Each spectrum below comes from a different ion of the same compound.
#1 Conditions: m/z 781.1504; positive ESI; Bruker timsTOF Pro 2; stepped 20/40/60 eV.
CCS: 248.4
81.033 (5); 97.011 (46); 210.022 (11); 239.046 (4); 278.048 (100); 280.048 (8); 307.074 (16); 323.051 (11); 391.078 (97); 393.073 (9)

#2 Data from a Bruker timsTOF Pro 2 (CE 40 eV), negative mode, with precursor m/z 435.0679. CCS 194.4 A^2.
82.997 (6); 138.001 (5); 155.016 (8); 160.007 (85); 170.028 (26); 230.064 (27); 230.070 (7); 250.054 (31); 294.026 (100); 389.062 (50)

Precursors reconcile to 390.0716 from 781.1504 as [2M+H]+, 390.0697 from 435.0679 as [M+HCOO]-.
- Which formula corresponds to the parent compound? C18H18N2O4S2
- For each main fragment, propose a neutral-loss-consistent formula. from the [2M+H]+ precursor, 391.078 C18H19N2O4S2+; 278.048 C13H12NO4S+; 210.022 C9H8NO3S+; 97.011 C5H5S+; 81.033 C5H5O+
- Inferred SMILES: Cc1ccc(S(=O)(=O)NCc2ccco2)cc1C(=O)NCc1cccs1
